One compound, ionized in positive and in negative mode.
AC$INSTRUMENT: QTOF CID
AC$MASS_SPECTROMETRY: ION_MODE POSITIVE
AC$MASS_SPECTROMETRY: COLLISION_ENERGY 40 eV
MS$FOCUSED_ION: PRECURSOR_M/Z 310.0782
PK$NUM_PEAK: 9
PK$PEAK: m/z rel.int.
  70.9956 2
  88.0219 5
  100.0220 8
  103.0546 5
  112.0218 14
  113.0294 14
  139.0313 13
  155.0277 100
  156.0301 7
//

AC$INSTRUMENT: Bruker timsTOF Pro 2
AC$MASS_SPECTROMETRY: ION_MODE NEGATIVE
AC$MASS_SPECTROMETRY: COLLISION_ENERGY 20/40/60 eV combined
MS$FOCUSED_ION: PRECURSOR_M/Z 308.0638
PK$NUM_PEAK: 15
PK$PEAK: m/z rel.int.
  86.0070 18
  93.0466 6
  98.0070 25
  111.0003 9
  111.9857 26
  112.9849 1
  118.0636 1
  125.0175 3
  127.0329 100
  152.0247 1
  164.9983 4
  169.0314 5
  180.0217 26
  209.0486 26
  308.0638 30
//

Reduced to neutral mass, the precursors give 309.0709 from 310.0782 as [M+H]+; 309.0711 from 308.0638 as [M-H]-.
Proposed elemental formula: C14H16ClN3OS. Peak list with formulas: from the [M+H]+ precursor, 155.0277 C6H7N2OS+, 139.0313 C8H8Cl+, 113.0294 C5H7NS+, 112.0218 C5H6NS+, 100.0220 C4H6NS+. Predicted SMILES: Cc1ncc(CNC(=O)NC(C)c2ccc(Cl)cc2)s1.
